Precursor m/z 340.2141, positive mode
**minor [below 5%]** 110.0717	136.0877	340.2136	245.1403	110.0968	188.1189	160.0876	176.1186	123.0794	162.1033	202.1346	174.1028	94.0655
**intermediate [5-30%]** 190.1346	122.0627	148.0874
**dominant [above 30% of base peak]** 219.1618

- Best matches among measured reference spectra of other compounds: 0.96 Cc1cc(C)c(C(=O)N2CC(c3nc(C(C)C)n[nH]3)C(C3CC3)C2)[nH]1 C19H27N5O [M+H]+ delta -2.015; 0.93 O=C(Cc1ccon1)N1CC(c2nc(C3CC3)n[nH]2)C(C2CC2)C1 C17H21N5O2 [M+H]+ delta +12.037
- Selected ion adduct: [M+H]+
- Assigned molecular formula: C19H25N5O
- MS2 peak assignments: 219.1618 C12H19N4+; 190.1346 C11H16N3+; 148.0874 C8H10N3+; 136.0877 C7H10N3+; 110.0717 C5H8N3+
- Best-matching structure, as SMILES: Cc1cc(C)c(C(=O)N2CC(c3nc(C4CC4)n[nH]3)C(C3CC3)C2)[nH]1
- Instrument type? Bruker timsTOF Pro 2
- Collision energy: stepped 20/40/60 eV
- CCS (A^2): 185.4
